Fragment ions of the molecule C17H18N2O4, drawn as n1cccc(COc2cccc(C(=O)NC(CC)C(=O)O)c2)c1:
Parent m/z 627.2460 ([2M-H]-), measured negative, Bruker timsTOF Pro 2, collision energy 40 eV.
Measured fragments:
Big peaks at m/z 313.1194 [C17H17N2O4-].
Mid-size peaks at m/z 176.0714 [C10H10NO2-], 190.0872 [C11H12NO2-], 269.1298 [C16H17N2O2-].
Small peaks at m/z 162.0920 [C10H12NO-].
